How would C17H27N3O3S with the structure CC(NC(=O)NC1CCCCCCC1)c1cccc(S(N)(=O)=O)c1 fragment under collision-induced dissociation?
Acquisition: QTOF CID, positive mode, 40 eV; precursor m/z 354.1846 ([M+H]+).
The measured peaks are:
103.0547 274
105.0702 96
120.0819 370
121.0656 131
163.0878 89
167.0172 122
171.1500 38
184.0433 999
CCS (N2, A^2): 184.8
